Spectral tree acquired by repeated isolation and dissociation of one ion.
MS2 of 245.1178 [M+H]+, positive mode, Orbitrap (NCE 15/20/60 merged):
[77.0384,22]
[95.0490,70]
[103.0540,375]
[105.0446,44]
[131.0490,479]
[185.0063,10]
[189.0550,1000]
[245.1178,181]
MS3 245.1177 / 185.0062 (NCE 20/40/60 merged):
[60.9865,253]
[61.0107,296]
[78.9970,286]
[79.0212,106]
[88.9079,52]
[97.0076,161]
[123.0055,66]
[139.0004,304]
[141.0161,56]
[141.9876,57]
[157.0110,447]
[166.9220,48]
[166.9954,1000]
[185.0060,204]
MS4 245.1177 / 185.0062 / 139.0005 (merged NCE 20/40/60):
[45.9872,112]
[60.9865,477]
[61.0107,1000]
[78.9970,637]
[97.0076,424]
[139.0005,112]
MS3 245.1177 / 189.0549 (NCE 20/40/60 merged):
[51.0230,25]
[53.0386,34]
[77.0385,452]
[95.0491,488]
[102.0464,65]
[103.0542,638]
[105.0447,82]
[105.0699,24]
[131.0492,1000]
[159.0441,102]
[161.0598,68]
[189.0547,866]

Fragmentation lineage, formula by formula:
C15H17O3+, minus C4H8 gives C11H9O3+
Q: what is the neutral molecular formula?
C15H16O3
Which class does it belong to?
Phenylpropanoids and polyketides > Coumarins and derivatives
Suggested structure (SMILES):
COc1ccc2ccc(=O)oc2c1CC=C(C)C
Record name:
Osthole
Common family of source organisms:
Apiaceae
